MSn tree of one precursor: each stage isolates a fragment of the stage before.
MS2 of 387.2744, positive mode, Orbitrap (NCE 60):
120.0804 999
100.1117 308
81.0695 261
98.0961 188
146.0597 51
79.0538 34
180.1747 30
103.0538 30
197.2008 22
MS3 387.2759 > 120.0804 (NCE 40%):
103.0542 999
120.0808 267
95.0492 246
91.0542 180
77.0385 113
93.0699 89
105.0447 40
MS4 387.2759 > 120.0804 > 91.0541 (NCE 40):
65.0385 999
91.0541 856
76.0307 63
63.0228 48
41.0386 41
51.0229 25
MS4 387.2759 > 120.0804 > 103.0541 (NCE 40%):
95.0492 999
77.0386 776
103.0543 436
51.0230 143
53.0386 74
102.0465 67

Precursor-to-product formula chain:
C22H35N4O2+ -(C14H25N3O2)-> C8H10N+ -(CH3N)-> C7H7+
C22H35N4O2+ -(C14H25N3O2)-> C8H10N+ -(H3N)-> C8H7+
Question: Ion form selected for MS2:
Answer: [M+H]+
Question: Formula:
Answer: C22H34N4O2
Question: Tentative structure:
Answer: CC1CCN(C2CCC(NC(=O)C(Cc3ccccc3)NC(N)=O)CC2)CC1
